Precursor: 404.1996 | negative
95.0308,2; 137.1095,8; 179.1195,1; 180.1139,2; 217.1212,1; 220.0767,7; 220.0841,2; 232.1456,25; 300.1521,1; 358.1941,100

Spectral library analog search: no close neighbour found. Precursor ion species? [M+HCOO]-. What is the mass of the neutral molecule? 359.2009. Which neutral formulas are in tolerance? C21H30NO2P (-0.1 ppm), C14H32Cl2FN5 (-1.3 ppm), C20H26FN3O2 (+1.4 ppm), C11H30ClN7O4 (-9.4 ppm); 43 CHNOPSFCl formulas within 10 ppm. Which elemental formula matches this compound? C20H26FN3O2. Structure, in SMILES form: Cn1cc(C(=O)NC2(c3cccc(F)c3)CCOCC2)c(C(C)(C)C)n1. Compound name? 3-tert-butyl-N-[4-(3-fluorophenyl)oxan-4-yl]-1-methyl-1H-pyrazole-4-carboxamide. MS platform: Bruker timsTOF Pro 2. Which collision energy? 40 eV. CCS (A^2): 199.3.
